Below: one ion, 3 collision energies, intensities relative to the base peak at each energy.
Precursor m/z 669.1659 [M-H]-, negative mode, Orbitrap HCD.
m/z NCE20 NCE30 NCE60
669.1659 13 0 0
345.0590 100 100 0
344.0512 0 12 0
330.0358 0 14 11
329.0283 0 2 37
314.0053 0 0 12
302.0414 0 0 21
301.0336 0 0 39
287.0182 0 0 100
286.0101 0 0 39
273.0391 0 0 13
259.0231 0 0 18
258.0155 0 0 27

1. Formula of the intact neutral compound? C29H34O18
2. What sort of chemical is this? Flavonoid glycosides
3. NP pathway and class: Shikimates and Phenylpropanoids / Flavonoids
4. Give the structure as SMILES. COc1cc(-c2oc3cc(O)c(OC)c(O)c3c(=O)c2OC2OC(COC3OC(CO)C(O)C(O)C3O)C(O)C(O)C2O)ccc1O
5. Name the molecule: Spinacetin 3-gentiobioside
6. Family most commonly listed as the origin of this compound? Chenopodiaceae
